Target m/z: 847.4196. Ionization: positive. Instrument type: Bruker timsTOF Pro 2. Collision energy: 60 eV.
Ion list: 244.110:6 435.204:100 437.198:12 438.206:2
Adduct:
[2M+Na]+
Determine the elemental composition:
C19H32N4O4S
Q: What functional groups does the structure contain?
sulfonamide, urea, benzene ring, piperazine
Which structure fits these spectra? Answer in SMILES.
CCN(CC)S(=O)(=O)N1CCN(C(=O)NCCOc2ccc(C)cc2C)CC1
